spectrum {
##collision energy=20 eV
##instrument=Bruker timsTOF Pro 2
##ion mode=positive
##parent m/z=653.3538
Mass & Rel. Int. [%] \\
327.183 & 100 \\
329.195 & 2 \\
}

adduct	[2M+H]+
neutral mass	326.1743
formula	C18H22N4O2
fragments	327.183 C18H23N4O2+
